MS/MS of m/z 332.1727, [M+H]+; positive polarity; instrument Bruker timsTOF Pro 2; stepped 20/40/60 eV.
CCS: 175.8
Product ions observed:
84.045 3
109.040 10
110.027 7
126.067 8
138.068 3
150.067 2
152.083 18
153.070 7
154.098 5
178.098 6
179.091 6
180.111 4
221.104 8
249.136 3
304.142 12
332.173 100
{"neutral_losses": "C2H4 (ethylene) to 304.142", "formula": "C16H21N5O3", "smiles": "CCOc1cc(C)nc(N2CCN(C(=O)c3cc(C)on3)CC2)n1"}
